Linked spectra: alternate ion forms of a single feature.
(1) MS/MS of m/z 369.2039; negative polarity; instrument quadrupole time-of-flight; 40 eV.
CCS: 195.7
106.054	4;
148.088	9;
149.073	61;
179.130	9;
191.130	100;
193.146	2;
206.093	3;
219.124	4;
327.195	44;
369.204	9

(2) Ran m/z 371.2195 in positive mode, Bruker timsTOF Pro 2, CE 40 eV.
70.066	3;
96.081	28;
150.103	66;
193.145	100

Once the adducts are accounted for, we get 370.2112 from 369.2039 as [M-H]-; 370.2122 from 371.2195 as [M+H]+.
{"formula": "C19H26N6O2", "fragments": "from the [M+H]+ precursor, 193.145 C10H17N4+; 150.103 C8H12N3+; 96.081 C6H10N+; 70.066 C4H8N+", "smiles": "CCc1nc(C2CCN(CC(=O)Nc3ccc(NC(C)=O)cc3)CC2)n[nH]1"}
